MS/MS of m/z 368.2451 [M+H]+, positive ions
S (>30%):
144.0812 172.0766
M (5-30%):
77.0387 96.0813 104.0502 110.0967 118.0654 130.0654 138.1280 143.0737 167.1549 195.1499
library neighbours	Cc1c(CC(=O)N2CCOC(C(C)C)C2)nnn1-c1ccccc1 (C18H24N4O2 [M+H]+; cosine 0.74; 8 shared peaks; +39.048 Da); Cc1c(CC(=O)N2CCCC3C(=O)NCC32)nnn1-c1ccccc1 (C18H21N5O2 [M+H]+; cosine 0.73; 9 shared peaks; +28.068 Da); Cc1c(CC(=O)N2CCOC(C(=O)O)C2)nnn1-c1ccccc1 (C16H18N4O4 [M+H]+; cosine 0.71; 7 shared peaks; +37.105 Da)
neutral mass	367.2372
candidate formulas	C21H29N5O (+1.7 ppm), C19H34N3O2P (-2.8 ppm), C20H33NO5 (+5.3 ppm), C18H39ClNO2P (-7.8 ppm); 23 CHNOPSFCl formulas within 10 ppm
formula	C21H29N5O
name	2-(5-methyl-1-phenyl-1H-1,2,3-triazol-4-yl)-1-{9-methyl-2,9-diazaspiro[5.5]undecan-2-yl}ethan-1-one
smiles	Cc1c(CC(=O)N2CCCC3(CCN(C)CC3)C2)nnn1-c1ccccc1
instrument	Bruker timsTOF Pro 2
collision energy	60 eV
ccs	196.5
